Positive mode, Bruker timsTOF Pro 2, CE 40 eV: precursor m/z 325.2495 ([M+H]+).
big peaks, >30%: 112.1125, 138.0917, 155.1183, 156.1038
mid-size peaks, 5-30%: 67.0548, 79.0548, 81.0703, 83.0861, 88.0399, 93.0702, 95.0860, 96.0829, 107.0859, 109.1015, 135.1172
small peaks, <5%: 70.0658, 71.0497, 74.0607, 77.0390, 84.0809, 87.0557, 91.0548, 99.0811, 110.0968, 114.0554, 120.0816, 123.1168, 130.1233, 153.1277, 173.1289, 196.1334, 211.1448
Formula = C18H32N2O3
Smiles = CC1(O)CCCN(C(=O)NC2CCOC3(CCCCC3)C2)CC1
